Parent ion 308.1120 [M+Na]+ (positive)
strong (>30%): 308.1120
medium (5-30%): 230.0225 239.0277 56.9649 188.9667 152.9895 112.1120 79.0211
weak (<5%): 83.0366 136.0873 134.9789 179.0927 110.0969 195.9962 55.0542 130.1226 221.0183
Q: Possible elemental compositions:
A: C14H15N5O2 (+0.7 ppm), C11H24FNO2S2 (-1.6 ppm), C8H21Cl2N7 (-2.7 ppm); 9 CHNOPSFCl formulas within 5 ppm
Q: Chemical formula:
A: C14H15N5O2
Q: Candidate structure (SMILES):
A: n1cnn2cccc(-c3noc(CC4(COC)CC4)n3)c12
Q: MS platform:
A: Orbitrap ID-X
Q: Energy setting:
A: NCE 20/30/60 merged
